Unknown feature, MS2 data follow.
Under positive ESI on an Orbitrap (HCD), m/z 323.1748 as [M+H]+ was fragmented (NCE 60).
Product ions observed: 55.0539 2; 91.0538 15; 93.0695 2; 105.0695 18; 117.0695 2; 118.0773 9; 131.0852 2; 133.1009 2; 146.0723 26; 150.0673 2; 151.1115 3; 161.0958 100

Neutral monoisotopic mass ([M+H]+): 323.1748 - 1.0073 = 322.1675 Da
Formula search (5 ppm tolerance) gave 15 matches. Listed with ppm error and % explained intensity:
C10H20F2N8O2 -0.6 ppm, 97%
C15H23ClN6 +0.8 ppm, 83%
C20H22N2O2 -1.9 ppm, 100%
C13H19FN8O +2.9 ppm, 99%
The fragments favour C20H22N2O2 (-1.9 ppm; RDBE 11).
Fragment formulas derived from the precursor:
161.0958 C11H13O+, loss of C9H10N2O
146.0723 C10H10O+, loss of C10H13N2O
118.0773 C9H10+, loss of C11H13N2O2
Which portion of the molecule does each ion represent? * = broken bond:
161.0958 *C(=O)c1ccc(C(C)(C)C)cc1
Result: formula C20H22N2O2, SMILES Cc1c(C)c(C)n(C(=O)c2ccc(C(C)(C)C)cc2)c(=O)c1C#N
